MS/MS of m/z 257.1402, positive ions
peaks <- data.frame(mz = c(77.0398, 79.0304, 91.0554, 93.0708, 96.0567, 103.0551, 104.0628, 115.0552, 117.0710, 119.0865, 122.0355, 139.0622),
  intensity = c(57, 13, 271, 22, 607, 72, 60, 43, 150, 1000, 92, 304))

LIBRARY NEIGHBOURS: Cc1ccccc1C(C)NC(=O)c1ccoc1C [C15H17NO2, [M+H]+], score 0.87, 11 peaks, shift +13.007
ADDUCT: [M+H]+
FORMULA: C14H16N4O
PRECURSOR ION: C14H17N4O+
DIAGNOSTIC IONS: 91.0554 = benzyl/tropylium; 77.0398 = phenyl
SMILES: Cc1ccccc1C(C)NC(=O)Nc1cccnn1
INSTRUMENT: Bruker timsTOF Pro 2
COLLISION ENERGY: stepped 20/40/60 eV
CCS: 236.8
